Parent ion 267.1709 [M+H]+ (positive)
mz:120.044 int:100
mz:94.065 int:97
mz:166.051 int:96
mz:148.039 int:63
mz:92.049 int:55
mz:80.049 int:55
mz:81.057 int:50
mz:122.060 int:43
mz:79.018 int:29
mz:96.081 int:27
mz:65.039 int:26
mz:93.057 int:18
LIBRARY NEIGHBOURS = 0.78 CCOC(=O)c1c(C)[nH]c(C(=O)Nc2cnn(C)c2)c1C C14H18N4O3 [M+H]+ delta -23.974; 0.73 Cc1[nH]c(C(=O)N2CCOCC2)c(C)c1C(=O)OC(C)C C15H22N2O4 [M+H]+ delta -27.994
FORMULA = C14H22N2O3
FRAGMENTS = 166.051 C8H8NO3+; 120.044 C7H6NO+; 94.065 C6H8N+
SMILES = CCOC(=O)c1c(C)[nH]c(C(=O)NC(C)(C)C)c1C
INSTRUMENT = Bruker timsTOF Pro 2
COLLISION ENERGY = 60 eV
CCS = 165.5
